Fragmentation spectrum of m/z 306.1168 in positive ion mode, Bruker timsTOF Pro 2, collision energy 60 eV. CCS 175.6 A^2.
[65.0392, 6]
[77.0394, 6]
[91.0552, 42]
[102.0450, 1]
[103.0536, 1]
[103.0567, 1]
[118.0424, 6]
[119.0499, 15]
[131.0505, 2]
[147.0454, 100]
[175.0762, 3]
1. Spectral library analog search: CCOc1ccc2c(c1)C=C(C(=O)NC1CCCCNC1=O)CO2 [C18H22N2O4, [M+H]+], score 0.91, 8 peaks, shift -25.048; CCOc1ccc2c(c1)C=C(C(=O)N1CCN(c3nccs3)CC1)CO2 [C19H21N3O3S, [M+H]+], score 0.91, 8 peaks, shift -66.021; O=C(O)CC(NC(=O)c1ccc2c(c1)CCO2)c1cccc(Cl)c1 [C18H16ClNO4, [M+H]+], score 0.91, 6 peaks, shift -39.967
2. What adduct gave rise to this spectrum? [M+H]+
3. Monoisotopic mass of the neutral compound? 305.1086
4. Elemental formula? C16H19NO3S
5. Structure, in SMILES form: CCOc1ccc2c(c1)C=C(C(=O)N1CCSCC1)CO2
